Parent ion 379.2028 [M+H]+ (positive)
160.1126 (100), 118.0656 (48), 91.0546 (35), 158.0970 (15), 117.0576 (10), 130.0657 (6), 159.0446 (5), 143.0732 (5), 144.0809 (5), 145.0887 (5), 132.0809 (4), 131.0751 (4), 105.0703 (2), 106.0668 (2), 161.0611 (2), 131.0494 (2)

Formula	C23H26N2O3
Fragments	160.1126 C11H14N+, 158.0970 C11H12N+, 118.0656 C8H8N+, 117.0576 C8H7N+, 91.0546 C7H7+
Name	3-(methoxymethyl)-N-methyl-N-{[2-(pyrrolidin-1-yl)phenyl]methyl}-1-benzofuran-2-carboxamide
Smiles	COCc1c(C(=O)N(C)Cc2ccccc2N2CCCC2)oc2ccccc12
Instrument	Bruker timsTOF Pro 2
Collision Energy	60 eV
Ccs	188.0
